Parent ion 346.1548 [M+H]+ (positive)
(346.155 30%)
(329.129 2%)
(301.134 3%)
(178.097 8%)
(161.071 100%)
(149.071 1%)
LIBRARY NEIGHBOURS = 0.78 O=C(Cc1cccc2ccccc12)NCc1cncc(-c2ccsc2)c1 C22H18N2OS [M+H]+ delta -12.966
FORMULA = C21H19N3O2
FRAGMENTS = 178.097 C9H12N3O+; 161.071 C9H9N2O+
SMILES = c1(-c2ccco2)cc(CNC(=O)Cc2cccc3ccccc23)nn1C
INSTRUMENT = Orbitrap ID-X
COLLISION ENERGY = NCE 20%
